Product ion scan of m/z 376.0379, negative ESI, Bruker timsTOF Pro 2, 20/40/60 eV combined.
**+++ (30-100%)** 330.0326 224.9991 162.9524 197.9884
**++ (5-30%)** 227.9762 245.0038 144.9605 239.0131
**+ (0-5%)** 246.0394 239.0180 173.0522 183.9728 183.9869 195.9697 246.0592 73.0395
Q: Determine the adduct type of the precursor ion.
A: [M+HCOO]-
Q: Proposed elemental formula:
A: C12H12Cl2FN5O
Q: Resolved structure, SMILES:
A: CNC(=O)NCc1cn(Cc2cc(Cl)cc(Cl)c2F)nn1
Q: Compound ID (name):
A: 1-({1-[(3,5-dichloro-2-fluorophenyl)methyl]-1H-1,2,3-triazol-4-yl}methyl)-3-methylurea
